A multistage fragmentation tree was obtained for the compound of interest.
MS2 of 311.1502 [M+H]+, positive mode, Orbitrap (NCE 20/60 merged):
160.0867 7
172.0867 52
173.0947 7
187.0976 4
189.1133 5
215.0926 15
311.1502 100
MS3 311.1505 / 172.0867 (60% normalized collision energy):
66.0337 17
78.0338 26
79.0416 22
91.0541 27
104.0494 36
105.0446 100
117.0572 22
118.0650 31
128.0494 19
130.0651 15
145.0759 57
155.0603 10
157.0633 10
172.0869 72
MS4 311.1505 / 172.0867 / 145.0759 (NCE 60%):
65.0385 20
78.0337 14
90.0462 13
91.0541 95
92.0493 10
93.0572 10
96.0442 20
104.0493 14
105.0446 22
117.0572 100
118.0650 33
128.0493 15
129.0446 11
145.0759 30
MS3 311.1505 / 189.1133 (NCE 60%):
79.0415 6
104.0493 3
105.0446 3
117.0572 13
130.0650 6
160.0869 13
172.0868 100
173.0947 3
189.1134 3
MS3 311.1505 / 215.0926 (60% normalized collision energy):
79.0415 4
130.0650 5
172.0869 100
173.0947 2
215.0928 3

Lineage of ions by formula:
C17H19N4O2+, minus C7H9NO2 gives C10H10N3+, minus CHN gives C9H9N2+
C17H19N4O2+, minus C7H6O2 gives C10H13N4+
C17H19N4O2+, minus C6H8O gives C11H11N4O+
Chemical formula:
C17H18N4O2
What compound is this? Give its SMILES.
Cc1cc(C(=O)NCc2cc(-c3ccncc3)nn2C)c(C)o1
